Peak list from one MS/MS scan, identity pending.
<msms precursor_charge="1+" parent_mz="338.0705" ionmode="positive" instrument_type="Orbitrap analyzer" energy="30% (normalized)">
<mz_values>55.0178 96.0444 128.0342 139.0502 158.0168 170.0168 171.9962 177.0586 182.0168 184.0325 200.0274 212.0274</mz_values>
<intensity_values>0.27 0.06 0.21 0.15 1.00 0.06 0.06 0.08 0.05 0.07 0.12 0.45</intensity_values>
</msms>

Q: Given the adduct [M+H]+, what is the neutral mass? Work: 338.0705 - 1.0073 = 337.0632 Da.
44 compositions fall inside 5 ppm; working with C15H13ClFN3O3 (+0.8 ppm; RDBE 10).
MS2 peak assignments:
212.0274 C10H8ClFNO+, loss of C5H6N2O2
200.0274 C9H8ClFNO+, loss of C6H6N2O2
158.0168 C7H6ClFN+, loss of C8H8N2O3
139.0502 C6H7N2O2+, loss of C9H7ClFNO
55.0178 C3H3O+, loss of C12H11ClFN3O2
These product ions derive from Cc1cc(C(=O)N2CC(C(=O)Nc3ccc(F)c(Cl)c3)C2)no1, molecular formula C15H13ClFN3O3.
